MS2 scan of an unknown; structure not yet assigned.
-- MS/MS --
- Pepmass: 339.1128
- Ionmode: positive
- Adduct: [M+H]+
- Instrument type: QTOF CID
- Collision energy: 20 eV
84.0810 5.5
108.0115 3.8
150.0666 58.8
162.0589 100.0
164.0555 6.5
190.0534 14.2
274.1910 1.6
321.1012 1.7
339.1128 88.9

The [M+H]+ assignment implies a neutral mass of 339.1128 - 1.0073 = 338.1055 Da.
Of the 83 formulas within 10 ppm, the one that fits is C14H18N4O4S (+1.9 ppm, RDBE 8).
Fragment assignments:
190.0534 C7H12NO3S+, loss of C7H7N3O
162.0589 C6H12NO2S+, loss of C8H7N3O2
150.0666 C7H8N3O+, loss of C7H11NO3S
108.0115 C2H6NO2S+, loss of C12H13N3O2
84.0810 C5H10N+, loss of C9H9N3O4S; tetrahydropyridinium (piperidine type)
Substructures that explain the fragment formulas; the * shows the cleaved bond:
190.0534 *C(=O)C1CCCN(S(C)(=O)=O)C1
162.0589 *C1CCCN(S(C)(=O)=O)C1
150.0666 *Nc1cnc2onc(C)c2c1
84.0810 *C1CCCN(*)C1
Correct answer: Cc1noc2ncc(NC(=O)C3CCCN(S(C)(=O)=O)C3)cc12 with formula C14H18N4O4S
